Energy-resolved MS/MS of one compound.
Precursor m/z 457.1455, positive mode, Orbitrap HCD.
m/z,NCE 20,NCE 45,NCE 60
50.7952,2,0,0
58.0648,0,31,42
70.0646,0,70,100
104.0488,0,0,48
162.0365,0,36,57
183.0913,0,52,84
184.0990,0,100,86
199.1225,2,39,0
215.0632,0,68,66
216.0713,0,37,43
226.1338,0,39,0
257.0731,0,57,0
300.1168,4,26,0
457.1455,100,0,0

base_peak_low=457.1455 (C23H26ClN4O2S+); base_peak_high=70.0646 (C4H8N+)
Which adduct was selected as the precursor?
[M+H]+
Give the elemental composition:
C23H25ClN4O2S
Give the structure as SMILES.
COc1ccc(NC(=O)CSC2=NC3(CCN(C)CC3)N=C2c2ccccc2)cc1Cl
